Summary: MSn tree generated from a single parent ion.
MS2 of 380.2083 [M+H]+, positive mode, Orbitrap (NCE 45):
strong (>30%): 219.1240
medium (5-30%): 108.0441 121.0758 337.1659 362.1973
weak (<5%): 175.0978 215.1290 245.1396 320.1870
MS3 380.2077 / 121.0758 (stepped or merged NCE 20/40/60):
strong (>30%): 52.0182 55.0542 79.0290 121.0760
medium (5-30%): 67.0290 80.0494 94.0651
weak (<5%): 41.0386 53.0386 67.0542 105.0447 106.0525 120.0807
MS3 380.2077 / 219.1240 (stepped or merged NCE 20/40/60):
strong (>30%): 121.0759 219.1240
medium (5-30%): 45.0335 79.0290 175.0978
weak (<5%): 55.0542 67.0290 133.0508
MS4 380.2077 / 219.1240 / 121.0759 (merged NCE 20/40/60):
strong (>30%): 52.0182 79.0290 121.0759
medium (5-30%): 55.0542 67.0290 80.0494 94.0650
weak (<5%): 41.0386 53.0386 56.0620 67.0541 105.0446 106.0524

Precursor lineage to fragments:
C21H26N5O2+, minus C10H11NO gives C11H15N4O+
formula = C21H25N5O2
smiles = C1CN(C(=O)c2cc(N3CCCC3)ncn2)CCN1c1ccc(C(C)=O)cc1
